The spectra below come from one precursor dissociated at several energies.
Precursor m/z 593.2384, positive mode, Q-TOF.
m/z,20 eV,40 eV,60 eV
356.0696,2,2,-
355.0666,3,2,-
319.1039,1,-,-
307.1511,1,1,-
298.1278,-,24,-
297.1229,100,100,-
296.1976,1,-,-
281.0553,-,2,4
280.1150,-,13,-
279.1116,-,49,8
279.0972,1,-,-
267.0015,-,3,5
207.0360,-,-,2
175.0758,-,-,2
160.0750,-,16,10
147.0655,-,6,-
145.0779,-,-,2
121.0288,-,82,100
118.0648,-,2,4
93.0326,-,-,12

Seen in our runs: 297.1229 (C17H17N2O3+) tops the low-energy scan, 121.0288 (C7H5O2+) tops the high-energy scan.
Adduct: [2M+H]+
Formula: C17H16N2O3
Smiles: O=C1CC(CNC(=O)c2cccc(O)c2)c2ccccc2N1
